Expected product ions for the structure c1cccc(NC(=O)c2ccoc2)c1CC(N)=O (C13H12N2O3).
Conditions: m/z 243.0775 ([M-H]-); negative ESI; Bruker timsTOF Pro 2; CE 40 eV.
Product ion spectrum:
strong (>30%): 67.020 [C4H3O-] 106.066 [C7H8N-] 132.045 [C8H6NO-]
medium (5-30%): 92.997 [C5HO2-] 116.052 131.036 [C8H5NO-] 154.066 [C11H8N-] 182.058 [C12H8NO-] 200.070 [C12H10NO2-]
CCS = 152.6
